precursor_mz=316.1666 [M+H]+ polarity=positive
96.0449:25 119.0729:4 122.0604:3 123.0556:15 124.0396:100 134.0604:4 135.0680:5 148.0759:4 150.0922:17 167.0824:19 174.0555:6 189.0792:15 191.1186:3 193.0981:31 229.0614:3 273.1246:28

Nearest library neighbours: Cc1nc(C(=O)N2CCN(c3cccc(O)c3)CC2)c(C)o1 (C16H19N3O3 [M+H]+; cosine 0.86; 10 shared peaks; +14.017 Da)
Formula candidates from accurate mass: C15H26NO4P (-2.0 ppm), C17H21N3O3 (+3.3 ppm), C11H22N7O2P (+6.5 ppm); 33 CHNOPSFCl formulas within 10 ppm
Formula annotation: C17H21N3O3
Which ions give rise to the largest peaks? 273.1246 C15H17N2O3+, 193.0981 C10H13N2O2+, 167.0824 C8H11N2O2+, 124.0396 C6H6NO2+, 96.0449 C5H6NO+
Identify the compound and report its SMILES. c1c(OC)cccc1N1CCN(C(=O)c2coc(CC)n2)CC1
Give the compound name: 1-(2-ethyl-1,3-oxazole-4-carbonyl)-4-(3-methoxyphenyl)piperazine
Instrument: Bruker timsTOF Pro 2
Which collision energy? 40 eV
CCS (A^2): 180.5
